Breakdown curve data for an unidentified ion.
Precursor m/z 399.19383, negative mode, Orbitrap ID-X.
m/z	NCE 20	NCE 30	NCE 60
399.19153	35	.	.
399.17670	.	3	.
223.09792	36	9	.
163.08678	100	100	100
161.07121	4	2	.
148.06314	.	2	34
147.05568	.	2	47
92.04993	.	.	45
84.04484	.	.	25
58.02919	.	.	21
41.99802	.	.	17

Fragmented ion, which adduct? [M-H]-. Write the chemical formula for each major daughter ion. 223.09792 C13H11N4-; 147.05568 C8H7N2O-; 92.04993 C6H6N-; 84.04484 C4H6NO-; 58.02919 C2H4NO-; 41.99802 CNO-. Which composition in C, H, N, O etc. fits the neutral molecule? C23H24N6O. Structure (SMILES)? Cc1ccc(-c2nc3cnccn3c2NCCC(=O)NC(C)c2ccccn2)cc1.
